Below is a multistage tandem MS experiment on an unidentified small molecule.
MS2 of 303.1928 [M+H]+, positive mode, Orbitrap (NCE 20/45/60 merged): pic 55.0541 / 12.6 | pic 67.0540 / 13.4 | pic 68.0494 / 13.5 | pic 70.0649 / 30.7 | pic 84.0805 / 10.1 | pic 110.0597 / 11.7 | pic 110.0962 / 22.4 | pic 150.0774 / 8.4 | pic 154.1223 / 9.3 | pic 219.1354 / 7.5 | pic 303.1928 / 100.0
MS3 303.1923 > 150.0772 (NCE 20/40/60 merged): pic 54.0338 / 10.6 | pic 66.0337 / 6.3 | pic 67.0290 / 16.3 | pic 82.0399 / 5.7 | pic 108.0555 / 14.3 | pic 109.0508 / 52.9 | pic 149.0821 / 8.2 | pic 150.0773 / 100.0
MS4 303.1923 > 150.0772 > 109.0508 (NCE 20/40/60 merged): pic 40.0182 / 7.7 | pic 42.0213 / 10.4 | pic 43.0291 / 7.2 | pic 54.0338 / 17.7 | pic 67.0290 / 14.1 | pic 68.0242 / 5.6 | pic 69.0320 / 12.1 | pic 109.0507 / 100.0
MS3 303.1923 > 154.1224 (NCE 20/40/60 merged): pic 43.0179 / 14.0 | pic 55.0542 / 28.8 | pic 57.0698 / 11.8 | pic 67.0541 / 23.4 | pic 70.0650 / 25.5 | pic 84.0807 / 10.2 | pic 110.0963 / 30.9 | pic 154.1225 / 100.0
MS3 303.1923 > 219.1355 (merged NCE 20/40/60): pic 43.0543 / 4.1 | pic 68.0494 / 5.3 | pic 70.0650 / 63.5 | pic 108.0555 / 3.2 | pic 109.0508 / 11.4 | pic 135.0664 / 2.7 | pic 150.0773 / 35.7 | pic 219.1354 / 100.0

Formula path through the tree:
C15H23N6O+ -(C9H15NO)-> C6H8N5+ -(C2H3N)-> C4H5N4+
C15H23N6O+ -(C6H7N5)-> C9H16NO+
C15H23N6O+ -(C5H8O)-> C10H15N6+
FORMULA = C15H22N6O
SMILES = Cc1cc(NC2CCN(C3CCOCC3)C2)n2ncnc2n1
